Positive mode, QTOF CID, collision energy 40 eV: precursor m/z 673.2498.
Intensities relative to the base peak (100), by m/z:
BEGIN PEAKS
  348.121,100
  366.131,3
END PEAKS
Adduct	[2M+Na]+
Formula	C19H19NO4
Rdbe	11
